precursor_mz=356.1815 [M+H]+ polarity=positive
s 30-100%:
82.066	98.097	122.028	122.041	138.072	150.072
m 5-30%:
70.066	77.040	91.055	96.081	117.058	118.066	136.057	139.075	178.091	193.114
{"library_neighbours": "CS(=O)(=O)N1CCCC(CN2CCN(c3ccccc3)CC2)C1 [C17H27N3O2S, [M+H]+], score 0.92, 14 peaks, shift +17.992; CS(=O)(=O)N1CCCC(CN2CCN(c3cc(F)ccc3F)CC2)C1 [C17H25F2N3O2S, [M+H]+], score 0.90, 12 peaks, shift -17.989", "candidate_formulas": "C25H22FN (+1.7 ppm), C17H26FN3O2S (+3.5 ppm), C16H28ClF2NO3 (+4.6 ppm), C14H30FN3O2S2 (-6.0 ppm), C12H21N9O4 (+7.2 ppm); 45 CHNOPSFCl formulas within 10 ppm", "formula": "C17H26FN3O2S", "smiles": "CS(=O)(=O)N1CCCC(CN2CCN(c3ccccc3F)CC2)C1", "name": "1-(2-fluorophenyl)-4-[(1-methanesulfonylpiperidin-3-yl)methyl]piperazine", "instrument": "Bruker timsTOF Pro 2", "collision_energy": "60 eV", "ccs": "180.9"}
